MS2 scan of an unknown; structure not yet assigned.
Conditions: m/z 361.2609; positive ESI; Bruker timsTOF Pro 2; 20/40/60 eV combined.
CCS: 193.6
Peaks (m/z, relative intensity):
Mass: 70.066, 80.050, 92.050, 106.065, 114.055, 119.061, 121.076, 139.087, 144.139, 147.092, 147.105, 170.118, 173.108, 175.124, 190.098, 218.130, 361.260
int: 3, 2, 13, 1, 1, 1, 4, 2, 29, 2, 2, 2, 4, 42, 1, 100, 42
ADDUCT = [M+H]+
FORMULA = C20H32N4O2
SMILES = CC(C)COC1CCN(C(=O)NC2CCN(Cc3ccncc3)CC2)C1
